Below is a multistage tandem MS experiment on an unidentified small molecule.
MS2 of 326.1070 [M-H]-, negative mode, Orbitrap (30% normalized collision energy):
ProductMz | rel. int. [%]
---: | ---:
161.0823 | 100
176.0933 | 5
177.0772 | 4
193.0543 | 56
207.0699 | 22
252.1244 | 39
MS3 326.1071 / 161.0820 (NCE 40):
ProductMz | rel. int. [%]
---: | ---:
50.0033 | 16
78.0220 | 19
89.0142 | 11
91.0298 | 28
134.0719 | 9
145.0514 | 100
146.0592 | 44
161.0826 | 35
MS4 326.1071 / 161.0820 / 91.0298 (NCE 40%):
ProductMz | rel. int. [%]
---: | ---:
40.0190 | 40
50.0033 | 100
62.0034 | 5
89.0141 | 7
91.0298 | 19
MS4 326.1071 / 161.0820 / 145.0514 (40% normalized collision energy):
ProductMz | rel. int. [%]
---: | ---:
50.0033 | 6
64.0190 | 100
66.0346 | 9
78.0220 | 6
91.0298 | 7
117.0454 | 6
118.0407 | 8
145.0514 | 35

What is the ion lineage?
C16H16N5OS-, minus C8H7NOS gives C8H9N4-, minus CH4 gives C7H5N4-
formula	C16H17N5OS
smiles	n1c(SCC(=O)Nc2ccccc2)ccc2nnc(C(C)C)n12
